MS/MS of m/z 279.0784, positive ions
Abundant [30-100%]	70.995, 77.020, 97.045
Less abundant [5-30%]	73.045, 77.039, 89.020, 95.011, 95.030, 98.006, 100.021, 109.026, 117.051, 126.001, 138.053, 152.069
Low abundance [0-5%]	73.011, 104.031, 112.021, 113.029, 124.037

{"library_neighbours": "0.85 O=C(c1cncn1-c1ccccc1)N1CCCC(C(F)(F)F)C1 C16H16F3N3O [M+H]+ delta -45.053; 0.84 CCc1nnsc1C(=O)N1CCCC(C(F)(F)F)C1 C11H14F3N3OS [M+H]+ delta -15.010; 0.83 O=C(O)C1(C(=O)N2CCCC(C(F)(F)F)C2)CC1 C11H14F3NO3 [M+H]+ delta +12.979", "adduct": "[M+H]+", "neutral_mass": "278.0701", "candidate_formulas": "C10H16Cl2N4O (+3.6 ppm), C11H13F3N2OS (+3.8 ppm), C7H13F3N2O6 (-5.2 ppm), C8H12ClFN6O2 (+6.1 ppm), C8H17F3N2OS2 (-8.3 ppm); 41 CHNOPSFCl formulas within 10 ppm", "formula": "C11H13F3N2OS", "name": "1-(4-methyl-1,3-thiazole-5-carbonyl)-3-(trifluoromethyl)piperidine", "smiles": "Cc1ncsc1C(=O)N1CCCC(C(F)(F)F)C1", "instrument": "Bruker timsTOF Pro 2", "collision_energy": "60 eV", "ccs": "156.7"}
